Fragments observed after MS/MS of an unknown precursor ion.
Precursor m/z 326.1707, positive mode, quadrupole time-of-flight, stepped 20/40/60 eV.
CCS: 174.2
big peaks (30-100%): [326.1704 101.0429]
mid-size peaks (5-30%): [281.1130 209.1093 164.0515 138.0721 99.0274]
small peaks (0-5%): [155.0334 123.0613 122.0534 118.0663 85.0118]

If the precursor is [M+H]+, then M = 326.1707 - 1.0073 = 325.1634 Da.
Entry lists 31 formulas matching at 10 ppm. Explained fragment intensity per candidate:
C16H24FN3OS +3.1 ppm, 100%
C11H19N9O3 +7.2 ppm, 98%
C9H21F2N9S +7.9 ppm, 97%
Given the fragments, C16H24FN3OS is the most plausible formula (+3.1 ppm; RDBE 6).
Top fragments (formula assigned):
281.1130 C14H18FN2OS+, loss of dimethylamine or ethylamine (C2H7N)
209.1093 C11H14FN2O+, loss of C5H11NS
164.0515 C9H7FNO+, loss of C7H18N2S
138.0721 C8H9FN+, loss of C8H16N2OS
123.0613 C8H8F+, loss of C8H17N3OS
101.0429 C5H9S+, loss of C11H16FN3O
Pieces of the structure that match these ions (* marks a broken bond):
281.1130 *Cc1cc(CNC(=O)NC2CCCSC2)ccc1F
209.1093 *C(=O)NCc1ccc(F)c(CN(C)C)c1
164.0515 *Cc1cc(CNC(*)=O)ccc1F
123.0613 *Cc1ccc(F)c(C*)c1
The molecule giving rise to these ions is C(c1cc(CNC(=O)NC2CCCSC2)ccc1F)N(C)C (C16H24FN3OS).
